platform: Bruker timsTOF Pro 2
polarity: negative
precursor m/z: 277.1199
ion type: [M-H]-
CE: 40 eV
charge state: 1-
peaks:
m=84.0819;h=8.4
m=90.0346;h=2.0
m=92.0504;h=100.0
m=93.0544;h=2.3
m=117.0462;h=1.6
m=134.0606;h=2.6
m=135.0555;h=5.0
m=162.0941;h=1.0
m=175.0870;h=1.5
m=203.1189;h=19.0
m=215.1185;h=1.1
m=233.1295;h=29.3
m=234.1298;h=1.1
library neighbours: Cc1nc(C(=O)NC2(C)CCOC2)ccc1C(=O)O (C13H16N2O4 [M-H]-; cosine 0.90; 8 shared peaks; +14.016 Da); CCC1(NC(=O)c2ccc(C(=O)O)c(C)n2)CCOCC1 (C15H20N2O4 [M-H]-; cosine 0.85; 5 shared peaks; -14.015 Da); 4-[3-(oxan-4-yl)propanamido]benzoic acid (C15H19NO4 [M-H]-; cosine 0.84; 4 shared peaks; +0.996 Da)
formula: C14H18N2O4
fragments: 233.1295 C13H17N2O2-; 203.1189 C12H15N2O-; 135.0555 C7H7N2O-; 92.0504 C6H6N-; 84.0819 C5H10N-
neutral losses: CO2 (carbon dioxide) to 233.1295
smiles: Cc1nc(C(=O)NC2CCOC2(C)C)ccc1C(=O)O
